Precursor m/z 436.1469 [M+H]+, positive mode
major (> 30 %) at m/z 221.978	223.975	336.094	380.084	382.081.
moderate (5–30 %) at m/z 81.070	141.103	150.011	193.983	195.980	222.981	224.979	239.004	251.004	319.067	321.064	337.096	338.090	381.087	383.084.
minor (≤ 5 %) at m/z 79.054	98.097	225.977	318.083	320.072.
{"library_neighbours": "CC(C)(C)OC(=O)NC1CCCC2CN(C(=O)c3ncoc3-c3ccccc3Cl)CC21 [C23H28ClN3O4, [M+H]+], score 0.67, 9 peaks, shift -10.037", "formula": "C21H26ClN3O3S", "precursor_ion": "C21H27ClN3O3S+", "fragments": "380.084 C17H19ClN3O3S+; 336.094 C16H19ClN3OS+; 221.978 C10H5ClNOS+", "neutral_losses": "C4H8 (butene) to 380.084, C5H8O2 (a Boc group, as isobutene + CO2) to 336.094", "rdbe": "10", "groups": "amide, carbamate, benzene ring, pyrrolidine, thiazole, aryl chloride", "smiles": "CC1CC(CNC(=O)OC(C)(C)C)CN1C(=O)c1csc(-c2ccc(Cl)cc2)n1", "instrument": "Bruker timsTOF Pro 2", "collision_energy": "20/40/60 eV combined", "ccs": "206.7"}
